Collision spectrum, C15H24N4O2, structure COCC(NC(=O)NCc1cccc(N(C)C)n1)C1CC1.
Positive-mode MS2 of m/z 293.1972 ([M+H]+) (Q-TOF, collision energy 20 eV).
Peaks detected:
#mass/charge	Intensity
135.092	11
152.119	22
178.098	100
293.198	18
Ion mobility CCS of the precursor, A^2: 170.6
